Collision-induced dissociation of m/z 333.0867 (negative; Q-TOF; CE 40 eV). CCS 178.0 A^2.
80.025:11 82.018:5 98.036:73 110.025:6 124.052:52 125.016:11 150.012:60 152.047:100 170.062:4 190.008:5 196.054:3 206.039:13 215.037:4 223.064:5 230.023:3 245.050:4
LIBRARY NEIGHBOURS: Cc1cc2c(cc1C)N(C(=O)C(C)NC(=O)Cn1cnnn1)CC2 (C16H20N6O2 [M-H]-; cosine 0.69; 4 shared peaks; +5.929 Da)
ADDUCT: [M-H]-
CANDIDATE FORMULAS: C14H23ClN2OS2 (-0.2 ppm), C14H15ClN6O2 (-1.6 ppm), C13H20Cl2N4O2 (-7.0 ppm), C16H15FN2O5 (-7.6 ppm); 90 CHNOPSFCl formulas within 10 ppm
FORMULA: C14H15ClN6O2
GROUPS: amide, benzene ring, aryl chloride
SMILES: CC(NC(=O)Cn1cnnn1)C(=O)N1Cc2ccc(Cl)cc2C1
